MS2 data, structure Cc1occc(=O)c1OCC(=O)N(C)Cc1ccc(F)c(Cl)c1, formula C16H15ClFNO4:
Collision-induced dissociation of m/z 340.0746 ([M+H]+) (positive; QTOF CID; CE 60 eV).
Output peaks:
107.029 6
109.029 20
139.039 100
143.006 29
CCS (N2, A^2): 174.9
